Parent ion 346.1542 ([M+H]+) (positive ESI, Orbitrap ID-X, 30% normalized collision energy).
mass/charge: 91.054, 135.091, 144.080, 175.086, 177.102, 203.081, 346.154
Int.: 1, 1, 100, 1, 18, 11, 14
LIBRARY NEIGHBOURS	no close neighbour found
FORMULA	C21H19N3O2
RDBE	14
SMILES	CC(=O)N1CCc2cc(NC(=O)Nc3cccc4ccccc34)ccc21
